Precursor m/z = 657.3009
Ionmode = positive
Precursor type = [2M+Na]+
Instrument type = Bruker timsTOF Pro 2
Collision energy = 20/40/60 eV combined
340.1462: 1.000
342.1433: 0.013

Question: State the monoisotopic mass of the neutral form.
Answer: 317.1562
Question: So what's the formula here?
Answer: C17H23N3OS
Question: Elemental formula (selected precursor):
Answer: C34H46N6NaO2S2+
Question: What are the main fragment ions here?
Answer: 340.1462 C17H23N3NaOS+
